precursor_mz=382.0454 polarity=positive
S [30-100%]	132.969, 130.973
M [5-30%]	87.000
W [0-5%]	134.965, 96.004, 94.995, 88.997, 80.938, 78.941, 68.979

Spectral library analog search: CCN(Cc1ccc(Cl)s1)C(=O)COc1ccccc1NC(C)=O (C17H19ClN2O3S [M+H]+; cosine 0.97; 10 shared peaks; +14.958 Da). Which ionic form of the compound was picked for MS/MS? [M+H]+. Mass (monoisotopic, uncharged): 381.0372. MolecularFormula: C16H16ClN3O2S2. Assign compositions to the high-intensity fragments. 96.004 C5H4S+, 94.995 C5H3S+. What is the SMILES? N#Cc1ccc(S(=O)(=O)N2CCN(Cc3ccc(Cl)s3)CC2)cc1. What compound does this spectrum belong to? 4-({4-[(5-chlorothiophen-2-yl)methyl]piperazin-1-yl}sulfonyl)benzonitrile. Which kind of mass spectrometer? Bruker timsTOF Pro 2. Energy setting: 60 eV. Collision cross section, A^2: 190.9.
